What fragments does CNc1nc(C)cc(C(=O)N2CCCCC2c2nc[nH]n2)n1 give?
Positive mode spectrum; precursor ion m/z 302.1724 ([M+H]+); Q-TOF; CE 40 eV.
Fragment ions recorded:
major [30-100%]	95.061 [C5H7N2+],122.072 [C6H8N3+]
moderate [5-30%]	81.046 [C4H5N2+],84.081 [C5H10N+],136.087 [C7H10N3+],233.141 [C12H17N4O+]
minor [0-5%]	108.056 [C5H6N3+],124.087 [C6H10N3+],150.067 [C7H8N3O+],151.098 [C7H11N4+],229.109,246.136
